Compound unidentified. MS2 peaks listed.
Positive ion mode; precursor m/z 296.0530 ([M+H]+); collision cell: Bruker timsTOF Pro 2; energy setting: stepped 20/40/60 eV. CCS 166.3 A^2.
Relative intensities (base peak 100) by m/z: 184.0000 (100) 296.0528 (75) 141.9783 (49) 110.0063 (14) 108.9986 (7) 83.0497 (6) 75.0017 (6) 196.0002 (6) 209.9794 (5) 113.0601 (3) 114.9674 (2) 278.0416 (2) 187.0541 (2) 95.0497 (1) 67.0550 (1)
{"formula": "C12H13N3O2S2", "name": "5-methyl-N-[3-(thiophen-3-yl)-1,2,4-thiadiazol-5-yl]oxolane-3-carboxamide", "smiles": "CC1CC(C(=O)Nc2nc(-c3ccsc3)ns2)CO1"}
